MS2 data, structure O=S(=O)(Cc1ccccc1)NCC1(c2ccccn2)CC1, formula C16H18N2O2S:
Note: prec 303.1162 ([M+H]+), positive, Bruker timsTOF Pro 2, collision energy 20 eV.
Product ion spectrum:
91.0554 45 "C7H7+"
117.0583 4 "C8H7N+"
132.0814 74 "C9H10N+"
147.0922 4 "C9H11N2+"
195.0593 4 "C9H11N2OS+"
239.1552 29
303.1167 100 "C16H19N2O2S+"
CCS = 167.1
